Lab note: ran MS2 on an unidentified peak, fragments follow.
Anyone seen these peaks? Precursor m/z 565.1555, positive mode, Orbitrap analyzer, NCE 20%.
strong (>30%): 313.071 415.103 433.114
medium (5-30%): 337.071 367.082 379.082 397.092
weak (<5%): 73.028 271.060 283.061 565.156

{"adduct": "[M+H]+", "neutral_mass": "564.1479", "precursor_ion": "C26H29O14+", "formula": "C26H28O14", "rdbe": "13", "class": "Flavonoids / Flavonoid glycosides", "groups": "phenol; alcohol; glycoside; benzene ring", "name": "Isovitexin 2''-O-arabinoside", "smiles": "O=c1cc(-c2ccc(O)cc2)oc2cc(O)c(C3OC(CO)C(O)C(O)C3OC3OCC(O)C(O)C3O)c(O)c12"}
